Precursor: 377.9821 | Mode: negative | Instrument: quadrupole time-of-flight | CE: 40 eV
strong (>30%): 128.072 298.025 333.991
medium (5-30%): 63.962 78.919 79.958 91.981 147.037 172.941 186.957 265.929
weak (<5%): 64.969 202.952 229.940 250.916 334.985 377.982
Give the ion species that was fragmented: [M-H]-. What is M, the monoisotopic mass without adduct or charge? 378.9889. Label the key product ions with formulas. 333.991 C12H14BrFNO2S-; 186.957 C7H5BrF-; 172.941 C6H3BrF-; 147.037 C5H9NO2S-; 128.072 C6H10NO2-; 91.981 CH2NO2S-; 78.919 Br-; 63.962 O2S-. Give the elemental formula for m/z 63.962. O2S-. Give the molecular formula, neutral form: C13H15BrFNO4S. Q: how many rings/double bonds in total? 6. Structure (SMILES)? O=C(O)C1CCCN(S(=O)(=O)Cc2ccc(Br)c(F)c2)C1.
